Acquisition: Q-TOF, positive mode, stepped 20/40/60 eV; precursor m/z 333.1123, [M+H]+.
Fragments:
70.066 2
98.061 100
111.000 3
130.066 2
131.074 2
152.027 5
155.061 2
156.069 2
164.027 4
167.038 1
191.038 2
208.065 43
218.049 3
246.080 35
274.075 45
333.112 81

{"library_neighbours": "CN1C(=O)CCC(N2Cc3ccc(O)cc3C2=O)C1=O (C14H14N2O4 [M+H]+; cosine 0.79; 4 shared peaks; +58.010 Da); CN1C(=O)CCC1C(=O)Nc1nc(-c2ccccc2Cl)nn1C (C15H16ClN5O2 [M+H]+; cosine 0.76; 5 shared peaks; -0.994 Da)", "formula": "C16H17ClN4O2", "precursor_ion": "C16H18ClN4O2+", "smiles": "Cc1cc(NC(=O)C2CCC(=O)N2C)nn1-c1cccc(Cl)c1"}
